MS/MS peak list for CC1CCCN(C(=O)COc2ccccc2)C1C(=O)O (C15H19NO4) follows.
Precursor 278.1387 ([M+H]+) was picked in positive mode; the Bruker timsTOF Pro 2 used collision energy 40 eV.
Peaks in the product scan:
- above 30% of base peak: 77.0395 79.0550 98.0971 107.0498
- 5-30%: 96.0816 110.0972 128.1077 204.1387
